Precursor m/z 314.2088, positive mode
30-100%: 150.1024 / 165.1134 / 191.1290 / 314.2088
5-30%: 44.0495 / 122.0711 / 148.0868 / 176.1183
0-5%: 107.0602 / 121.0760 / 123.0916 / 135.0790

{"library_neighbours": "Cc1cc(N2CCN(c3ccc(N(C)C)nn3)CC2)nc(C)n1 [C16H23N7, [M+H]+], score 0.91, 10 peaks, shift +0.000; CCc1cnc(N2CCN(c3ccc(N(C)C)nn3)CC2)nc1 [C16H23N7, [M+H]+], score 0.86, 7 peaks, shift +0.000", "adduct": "[M+H]+", "candidate_formulas": "C16H23N7 (+0.1 ppm), C18H26F3N (-0.7 ppm), C12H28FN3O5 (+0.7 ppm), C13H24FN7O (-3.6 ppm), C15H27N3O4 (+4.4 ppm); 6 CHNOPSFCl formulas within 5 ppm", "formula": "C16H23N7", "fragments": "191.1290 C10H15N4+, 165.1134 C8H13N4+, 150.1024 C8H12N3+", "smiles": "CCc1cc(N2CCN(c3ccc(N(C)C)nn3)CC2)ncn1", "name": "6-[4-(6-Ethylpyrimidin-4-yl)piperazin-1-yl]-N,N-dimethylpyridazin-3-amine", "instrument": "Orbitrap ID-X", "collision_energy": "merged NCE 20/45/60"}
